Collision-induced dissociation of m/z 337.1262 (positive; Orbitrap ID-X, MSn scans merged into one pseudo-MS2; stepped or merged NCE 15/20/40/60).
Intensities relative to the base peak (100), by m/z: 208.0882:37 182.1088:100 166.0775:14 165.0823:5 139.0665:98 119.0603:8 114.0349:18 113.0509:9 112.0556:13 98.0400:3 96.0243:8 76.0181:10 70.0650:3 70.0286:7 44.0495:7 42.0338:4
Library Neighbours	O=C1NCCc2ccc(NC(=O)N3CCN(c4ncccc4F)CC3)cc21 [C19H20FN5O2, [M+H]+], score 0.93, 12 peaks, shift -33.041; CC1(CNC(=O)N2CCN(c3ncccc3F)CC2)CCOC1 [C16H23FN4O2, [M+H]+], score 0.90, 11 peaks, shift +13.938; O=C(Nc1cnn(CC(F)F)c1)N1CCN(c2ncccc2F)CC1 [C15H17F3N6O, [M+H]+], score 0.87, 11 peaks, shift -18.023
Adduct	[M+H]+
Candidate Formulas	C9H12F4N10 (+2.0 ppm), C13H21F5O2S (+2.0 ppm), C16H15F3N4O (-2.6 ppm), C11H18F2N6O2S (+2.7 ppm); 34 CHNOPSFCl formulas within 5 ppm
Formula	C16H15F3N4O
Smiles	O=C(Nc1cc(F)cc(F)c1)N1CCN(c2ncccc2F)CC1
